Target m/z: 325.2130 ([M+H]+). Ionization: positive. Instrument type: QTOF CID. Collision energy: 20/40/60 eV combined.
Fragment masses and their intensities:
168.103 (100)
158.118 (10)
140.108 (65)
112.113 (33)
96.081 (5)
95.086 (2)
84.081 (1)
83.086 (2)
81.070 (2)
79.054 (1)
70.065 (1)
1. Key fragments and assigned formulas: 168.103 C9H14NO2+, 140.108 C8H14NO+, 112.113 C7H14N+
2. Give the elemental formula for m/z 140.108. C8H14NO+
3. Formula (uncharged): C17H28N2O4
4. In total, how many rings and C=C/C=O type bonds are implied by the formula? 5
5. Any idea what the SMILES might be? O=C(O)CCC1CCCCN1C(=O)CN1CCCCCCC1=O
